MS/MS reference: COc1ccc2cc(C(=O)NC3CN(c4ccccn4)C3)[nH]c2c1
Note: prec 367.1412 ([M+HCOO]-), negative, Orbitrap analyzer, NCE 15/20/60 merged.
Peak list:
intense, over 30%: m/z 321.135 [C18H17N4O2-]; 189.066 [C10H9N2O2-]
moderate, 5 to 30%: m/z 227.082 [C13H11N2O2-]; 200.058 [C11H8N2O2-]; 174.043 [C9H6N2O2-]; 131.037; 93.045 [C5H5N2-]; 41.998 [CNO-]
faint, up to 5%: m/z 212.058 [C12H8N2O2-]; 199.050 [C11H7N2O2-]
